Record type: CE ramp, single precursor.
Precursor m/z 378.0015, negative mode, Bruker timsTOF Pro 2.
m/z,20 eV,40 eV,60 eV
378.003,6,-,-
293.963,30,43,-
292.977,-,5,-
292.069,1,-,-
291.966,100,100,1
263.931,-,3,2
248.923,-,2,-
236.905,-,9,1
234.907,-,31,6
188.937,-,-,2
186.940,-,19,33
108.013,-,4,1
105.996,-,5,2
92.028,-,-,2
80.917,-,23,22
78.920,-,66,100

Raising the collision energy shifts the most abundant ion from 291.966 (C9H11BrNO3S-) to 78.920 (Br-).
Precursor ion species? [M-H]-. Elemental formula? C13H18BrNO5S. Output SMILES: CCN(CC(C)C(=O)O)S(=O)(=O)c1ccc(Br)c(OC)c1.
